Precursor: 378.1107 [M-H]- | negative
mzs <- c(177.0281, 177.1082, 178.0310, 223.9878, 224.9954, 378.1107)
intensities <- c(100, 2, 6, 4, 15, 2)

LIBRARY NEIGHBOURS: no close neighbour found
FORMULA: C15H20F3N3O3S
FRAGMENTS: 224.9954 C6H4F3N2O2S-; 223.9878 C6H3F3N2O2S-; 177.0281 C6H4F3N2O-
NAME: N-cyclohexyl-2-{[4-hydroxy-6-(trifluoromethyl)pyrimidin-2-yl]methanesulfinyl}propanamide
SMILES: C(c1nc(O)cc(C(F)(F)F)n1)S(=O)C(C)C(=O)NC1CCCCC1
INSTRUMENT: Bruker timsTOF Pro 2
COLLISION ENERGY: 20 eV
CCS: 182.9
